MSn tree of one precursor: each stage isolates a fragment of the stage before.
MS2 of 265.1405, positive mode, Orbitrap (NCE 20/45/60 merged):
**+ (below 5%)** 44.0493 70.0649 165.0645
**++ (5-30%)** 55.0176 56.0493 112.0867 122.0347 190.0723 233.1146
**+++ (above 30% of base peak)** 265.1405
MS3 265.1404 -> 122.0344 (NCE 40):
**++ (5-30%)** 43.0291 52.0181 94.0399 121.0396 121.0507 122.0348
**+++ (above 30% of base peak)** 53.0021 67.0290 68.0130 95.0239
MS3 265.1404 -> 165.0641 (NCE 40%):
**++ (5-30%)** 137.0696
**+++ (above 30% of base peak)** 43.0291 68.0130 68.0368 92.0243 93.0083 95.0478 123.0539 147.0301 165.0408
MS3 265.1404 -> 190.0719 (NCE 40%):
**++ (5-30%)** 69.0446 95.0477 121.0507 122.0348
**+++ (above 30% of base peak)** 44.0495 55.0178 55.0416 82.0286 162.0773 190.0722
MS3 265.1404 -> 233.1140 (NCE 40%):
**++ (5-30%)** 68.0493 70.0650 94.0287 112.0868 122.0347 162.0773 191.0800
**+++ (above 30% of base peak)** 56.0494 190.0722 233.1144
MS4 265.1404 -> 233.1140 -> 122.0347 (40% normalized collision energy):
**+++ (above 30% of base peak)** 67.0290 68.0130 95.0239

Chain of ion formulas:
C11H17N6O2+ -(C5H10NO)-> C6H7N5O+
C11H17N6O2+ -(C3H9NO)-> C8H8N5O+
C11H17N6O2+ -(CH4O)-> C10H13N6O+
ADDUCT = [M+H]+
FORMULA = C11H16N6O2
SMILES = COCc1cc(=O)n2[nH]c(N3CCNCC3)nc2n1
